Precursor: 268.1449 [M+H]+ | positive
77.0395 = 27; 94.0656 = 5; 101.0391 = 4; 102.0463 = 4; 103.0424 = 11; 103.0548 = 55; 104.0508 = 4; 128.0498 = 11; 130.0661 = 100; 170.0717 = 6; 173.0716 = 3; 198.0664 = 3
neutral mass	267.1372
candidate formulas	C16H17N3O (+1.7 ppm), C11H17F4N3 (+6.6 ppm), C12H23ClFNO2 (-9.4 ppm); 12 CHNOPSFCl formulas within 10 ppm
formula	C16H17N3O
diagnostic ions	77.0395 = phenyl
groups	nitrile; benzene ring
name	1-[3-(2-ethylphenyl)-1,2,4-oxadiazol-5-yl]cyclopentane-1-carbonitrile
smiles	CCc1ccccc1-c1noc(C2(C#N)CCCC2)n1
instrument	Bruker timsTOF Pro 2
collision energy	60 eV
ccs	162.9
